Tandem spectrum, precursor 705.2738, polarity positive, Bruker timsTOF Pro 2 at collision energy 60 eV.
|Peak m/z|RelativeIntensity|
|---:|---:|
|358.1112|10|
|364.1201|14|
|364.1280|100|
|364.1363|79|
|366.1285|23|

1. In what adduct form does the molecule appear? [2M+Na]+
2. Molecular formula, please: C15H23N3O4S
